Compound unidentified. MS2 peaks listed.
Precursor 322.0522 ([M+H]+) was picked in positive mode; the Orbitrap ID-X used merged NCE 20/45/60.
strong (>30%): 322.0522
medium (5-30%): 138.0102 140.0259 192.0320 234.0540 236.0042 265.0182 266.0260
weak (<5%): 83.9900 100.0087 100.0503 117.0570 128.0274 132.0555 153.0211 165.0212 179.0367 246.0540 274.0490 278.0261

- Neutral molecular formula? C13H12ClN5OS
- Propose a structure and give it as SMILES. CC(=O)CSc1nnc2n1N=CN(c1cccc(Cl)c1)C2
- Which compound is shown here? 1-{[7-(3-chlorophenyl)-7,8-dihydro[1,2,4]triazolo[3,4-f][1,2,4]triazin-3-yl]sulfanyl}acetone
